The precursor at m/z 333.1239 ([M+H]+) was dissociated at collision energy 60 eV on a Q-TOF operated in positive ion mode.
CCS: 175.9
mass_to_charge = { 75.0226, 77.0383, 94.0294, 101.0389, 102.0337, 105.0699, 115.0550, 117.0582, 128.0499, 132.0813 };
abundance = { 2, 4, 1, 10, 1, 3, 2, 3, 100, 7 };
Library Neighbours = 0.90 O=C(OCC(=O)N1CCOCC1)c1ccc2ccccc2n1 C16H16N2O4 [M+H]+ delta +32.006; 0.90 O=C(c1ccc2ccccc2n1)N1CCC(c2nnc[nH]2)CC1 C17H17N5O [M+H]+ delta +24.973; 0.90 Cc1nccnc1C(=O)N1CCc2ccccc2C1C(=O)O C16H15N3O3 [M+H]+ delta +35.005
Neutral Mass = 332.1161
Candidate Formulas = C11H18FN6O3P (+1.3 ppm), C20H16N2O3 (+1.6 ppm), C14H24ClF3OS (-6.7 ppm), C15H14F2N6O (-9.3 ppm); 73 CHNOPSFCl formulas within 10 ppm
Formula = C20H16N2O3
Fragments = 132.0813 C9H10N+, 128.0499 C9H6N+, 105.0699 C8H9+, 101.0389 C8H5+, 77.0383 C6H5+
Diagnostic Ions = 77.0383 = phenyl
Rdbe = 14
Smiles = O=C(O)C1c2ccccc2CCN1C(=O)c1ccc2ccccc2n1
Name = 2-(quinoline-2-carbonyl)-1,2,3,4-tetrahydroisoquinoline-1-carboxylic acid
